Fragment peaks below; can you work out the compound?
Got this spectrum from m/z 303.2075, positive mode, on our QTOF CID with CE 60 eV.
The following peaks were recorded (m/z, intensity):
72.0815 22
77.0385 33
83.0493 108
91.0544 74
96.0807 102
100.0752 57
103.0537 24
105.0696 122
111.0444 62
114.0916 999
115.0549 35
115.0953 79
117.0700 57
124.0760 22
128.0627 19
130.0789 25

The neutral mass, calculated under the [M+H]+ assumption, is 303.2075 - 1.0073 = 302.2002 Da.
We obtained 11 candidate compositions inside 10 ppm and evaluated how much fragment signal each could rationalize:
C11H26N8S +0.4 ppm, 84%
C18H26N2O2 +2.6 ppm, 96%
C11H23FN8O +7.7 ppm, 86%
C13H24F2N6 -9.4 ppm, 86%
Under C18H26N2O2, m/z 111.0444 reads as C6H7O2+; under C13H24F2N6 it has no valid formula.
Formula C18H26N2O2 matches the most product ion signal (+2.6 ppm, 7 rings plus double bonds).
Can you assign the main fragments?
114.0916 C6H12NO+, loss of C12H15NO
111.0444 C6H7O2+, loss of C12H20N2
96.0807 C6H10N+, loss of C12H17NO2
91.0544 C7H7+, loss of C11H20N2O2; benzyl/tropylium
83.0493 C5H7O+, loss of C13H20N2O
Structural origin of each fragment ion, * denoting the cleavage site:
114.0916 *CCCCC(=O)NC
111.0444 *C(=O)CCCCC(*)=O
91.0544 *C(*)c1ccccc1
It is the C18H26N2O2 compound drawn as CNC(=O)CCCCC(=O)N1CC(C)(C)C1c1ccccc1.
